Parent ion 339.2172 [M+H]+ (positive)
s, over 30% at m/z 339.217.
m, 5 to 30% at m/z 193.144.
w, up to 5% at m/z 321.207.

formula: C20H26N4O
precursor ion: C20H27N4O+
smiles: CCC(C(=O)NCc1nccc(N2CCCCC2)n1)c1ccccc1
instrument: Orbitrap ID-X
collision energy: NCE 20
